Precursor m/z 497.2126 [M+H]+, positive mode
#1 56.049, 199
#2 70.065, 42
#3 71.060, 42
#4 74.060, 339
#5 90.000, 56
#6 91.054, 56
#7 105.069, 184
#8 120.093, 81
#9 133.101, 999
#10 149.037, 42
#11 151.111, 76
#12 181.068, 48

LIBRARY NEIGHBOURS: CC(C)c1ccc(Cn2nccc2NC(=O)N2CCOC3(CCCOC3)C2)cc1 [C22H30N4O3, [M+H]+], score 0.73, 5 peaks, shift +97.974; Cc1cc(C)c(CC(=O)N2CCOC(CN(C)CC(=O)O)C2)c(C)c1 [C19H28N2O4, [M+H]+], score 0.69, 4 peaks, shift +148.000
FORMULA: C24H36N2O5S2
SMILES: Cc1cc(C)c(C)c(S(=O)(=O)NCCN(CCO)S(=O)(=O)c2c(C)c(C)cc(C)c2C)c1C
INSTRUMENT: Orbitrap ID-X
COLLISION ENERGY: NCE 60%
